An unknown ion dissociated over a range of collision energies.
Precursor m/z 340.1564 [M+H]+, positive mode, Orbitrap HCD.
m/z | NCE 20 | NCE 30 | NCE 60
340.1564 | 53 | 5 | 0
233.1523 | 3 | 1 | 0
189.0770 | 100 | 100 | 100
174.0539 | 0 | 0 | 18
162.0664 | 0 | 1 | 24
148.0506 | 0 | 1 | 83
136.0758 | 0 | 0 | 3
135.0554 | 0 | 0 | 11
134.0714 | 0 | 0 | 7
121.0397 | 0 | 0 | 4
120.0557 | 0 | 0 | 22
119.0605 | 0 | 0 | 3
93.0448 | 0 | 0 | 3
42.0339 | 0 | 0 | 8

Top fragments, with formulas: 189.0770 C9H9N4O+; 174.0539 C8H6N4O+. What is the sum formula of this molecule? C18H18FN5O. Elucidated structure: Cn1cc(-c2nn(C)cc2C(=O)Nc2ccc(F)c(C3CC3)c2)cn1.
